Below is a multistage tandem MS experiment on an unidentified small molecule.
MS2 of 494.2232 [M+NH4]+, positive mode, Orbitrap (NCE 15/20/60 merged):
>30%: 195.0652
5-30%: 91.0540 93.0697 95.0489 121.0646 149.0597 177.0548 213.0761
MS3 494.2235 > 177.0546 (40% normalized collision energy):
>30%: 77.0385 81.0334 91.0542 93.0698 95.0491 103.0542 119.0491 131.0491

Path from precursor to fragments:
C21H36NO12+ -(C11H27NO9)-> C10H9O3+
{"formula": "C21H32O12", "class": "Organooxygen compounds / Carbohydrates and carbohydrate conjugates", "name": "Kanokoside A", "smiles": "CC(C)CC(=O)OC1OC=C(COC2OC(CO)C(O)C(O)C2O)C2C3OC3C(O)(CO)C12"}
